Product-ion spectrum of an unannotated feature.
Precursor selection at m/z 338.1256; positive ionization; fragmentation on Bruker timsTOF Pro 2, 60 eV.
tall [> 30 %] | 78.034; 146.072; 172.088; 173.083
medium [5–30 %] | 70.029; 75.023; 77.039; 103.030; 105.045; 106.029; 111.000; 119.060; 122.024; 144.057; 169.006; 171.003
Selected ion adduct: [M+H]+. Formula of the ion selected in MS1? C17H16N5O3+. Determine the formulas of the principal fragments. 173.083 C9H9N4+, 172.088 C10H10N3+, 146.072 C8H8N3+. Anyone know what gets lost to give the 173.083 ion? C8H7NO3. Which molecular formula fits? C17H15N5O3. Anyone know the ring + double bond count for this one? 13. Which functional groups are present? carboxylic acid, amide, aniline nitrogen, nitrile, pyridine, piperazine. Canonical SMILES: N#Cc1cccnc1N1CCN(C(=O)c2ccc(C(=O)O)nc2)CC1.
